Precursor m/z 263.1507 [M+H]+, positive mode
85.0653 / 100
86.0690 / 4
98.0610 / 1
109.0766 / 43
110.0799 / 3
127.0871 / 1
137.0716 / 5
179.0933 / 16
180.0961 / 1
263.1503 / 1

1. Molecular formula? C13H18N4O2
2. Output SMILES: COC1(c2noc(Cn3nc(C)cc3C)n2)CCC1
3. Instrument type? Bruker timsTOF Pro 2
4. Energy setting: 20 eV
5. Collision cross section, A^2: 162.1
